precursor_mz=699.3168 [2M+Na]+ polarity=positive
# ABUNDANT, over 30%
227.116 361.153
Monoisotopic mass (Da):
338.1630
What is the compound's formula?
C20H22N2O3
What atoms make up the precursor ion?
C40H44N4NaO6+
Which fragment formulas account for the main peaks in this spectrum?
361.153 C20H22N2NaO3+; 227.116 C12H16N2NaO+
Structure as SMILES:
O=C(Cc1ccccc1O)NCc1ccccc1CN1CCCC1=O
MS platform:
Bruker timsTOF Pro 2
Which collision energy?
60 eV
Collision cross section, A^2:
260.1
